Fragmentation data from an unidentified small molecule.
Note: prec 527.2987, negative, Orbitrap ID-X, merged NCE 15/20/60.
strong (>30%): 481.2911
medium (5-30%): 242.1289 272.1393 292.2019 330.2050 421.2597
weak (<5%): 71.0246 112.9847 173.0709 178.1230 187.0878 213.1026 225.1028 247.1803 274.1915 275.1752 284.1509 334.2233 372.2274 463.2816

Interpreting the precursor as [M+HCOO]- gives M = 527.2987 - 44.9982, i.e. 482.3005 Da.
Only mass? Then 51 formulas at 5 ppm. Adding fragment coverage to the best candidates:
C26H38N6O3 -0.1 ppm, 99%
C22H42F3N4O2P +1.6 ppm, 99%
C20H39N10O2P +2.1 ppm, 99%
C23H39FN6O4 -2.5 ppm, 98%
C21H38F4N6O2 +2.6 ppm, 98%
Coverage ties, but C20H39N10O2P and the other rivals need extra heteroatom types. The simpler C26H38N6O3 is right (-0.1 ppm; RDBE 11).
Reading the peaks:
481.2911 C26H37N6O3-, loss of formic acid from the adduct (CH2O2)
421.2597 C25H33N4O2-, loss of C2H6N2O3
292.2019 C16H26N3O2-, loss of C11H13N3O3
272.1393 C15H18N3O2-, loss of C12H21N3O3
242.1289 C14H16N3O-, loss of C13H23N3O4
Candidate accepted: NC(=O)C(Cc1ccccc1)NC(=O)C(CCCN=C(N)N)NC(=O)C12CC3CC(CC(C3)C1)C2, C26H38N6O3.
Stereoisomers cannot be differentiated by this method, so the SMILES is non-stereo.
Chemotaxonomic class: Organic acids and derivatives > Carboxylic acids and derivatives > Amino acids, peptides, and analogues
